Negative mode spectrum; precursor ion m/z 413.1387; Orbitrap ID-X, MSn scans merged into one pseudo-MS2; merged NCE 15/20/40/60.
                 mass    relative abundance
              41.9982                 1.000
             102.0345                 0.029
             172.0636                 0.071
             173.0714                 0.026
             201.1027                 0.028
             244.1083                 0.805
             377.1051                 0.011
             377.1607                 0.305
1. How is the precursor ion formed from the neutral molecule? [M+Cl]-
2. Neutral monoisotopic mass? 378.1692
3. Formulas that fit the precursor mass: C20H30Cl2F2 (+0.1 ppm), C21H22N4O3 (+0.3 ppm), C10H27FN6O6S (-1.0 ppm), C15H28Cl2N6O (-2.3 ppm), C21H25ClF2N2 (+4.9 ppm); 45 CHNOPSFCl formulas within 5 ppm
4. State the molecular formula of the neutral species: C21H22N4O3
5. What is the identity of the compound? Finerenone
6. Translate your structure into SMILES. CCOc1ncc(C)c2c1C(c1ccc(C#N)cc1OC)C(C(N)=O)=C(C)N2
